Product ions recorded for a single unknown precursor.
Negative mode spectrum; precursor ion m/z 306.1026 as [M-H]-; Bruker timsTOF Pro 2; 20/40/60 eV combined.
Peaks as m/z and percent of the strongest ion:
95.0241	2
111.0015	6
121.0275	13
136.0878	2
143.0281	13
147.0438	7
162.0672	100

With [M-H]- as the ion type, we get M = 306.1026 + 1.0073 = 307.1099.
Taking C13H17N5O2S from the 41 candidates at 10 ppm (-1.4 ppm error, RDBE 8).
Fragments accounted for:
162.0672 C8H8N3O-, loss of C5H8N2OS
143.0281 C5H7N2OS-, loss of C8H9N3O
111.0015 C4H3N2S-, loss of C9H13N3O2
Pretty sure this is COCc1csc(NC(=O)Nc2cc(C3CC3C)n[nH]2)n1 - formula checks out as C13H17N5O2S.
